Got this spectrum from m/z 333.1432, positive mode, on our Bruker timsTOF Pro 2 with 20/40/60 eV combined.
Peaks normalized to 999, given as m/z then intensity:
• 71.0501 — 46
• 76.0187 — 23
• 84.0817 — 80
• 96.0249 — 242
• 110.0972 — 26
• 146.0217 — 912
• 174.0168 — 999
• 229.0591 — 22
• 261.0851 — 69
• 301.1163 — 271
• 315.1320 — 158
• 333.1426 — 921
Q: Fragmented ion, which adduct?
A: [M+H]+
Q: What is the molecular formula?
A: C15H19F3N2O3
Q: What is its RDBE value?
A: 6
Q: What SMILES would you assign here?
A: COCC1CN(C(=O)c2cccnc2C(F)(F)F)CC(C)(C)O1
